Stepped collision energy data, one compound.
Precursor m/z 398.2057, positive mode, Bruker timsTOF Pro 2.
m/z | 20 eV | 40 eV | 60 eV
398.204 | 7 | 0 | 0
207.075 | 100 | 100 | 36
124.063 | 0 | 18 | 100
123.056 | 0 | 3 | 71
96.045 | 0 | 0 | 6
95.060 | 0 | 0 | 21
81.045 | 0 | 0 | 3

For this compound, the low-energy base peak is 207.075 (C8H10F3N2O+) and the high-energy base peak is 124.063 (C6H8N2O+).
Adduct: [M+H]+
Fragments: 207.075 C8H10F3N2O+, 124.063 C6H8N2O+, 123.056 C6H7N2O+, 95.060 C5H7N2+
Formula: C20H26F3N3O2
Smiles: Cc1nn(C)c(OCC(F)(F)F)c1CN1CCC(OCc2ccccc2)CC1
Name: 4-(benzyloxy)-1-{[1,3-dimethyl-5-(2,2,2-trifluoroethoxy)-1H-pyrazol-4-yl]methyl}piperidine
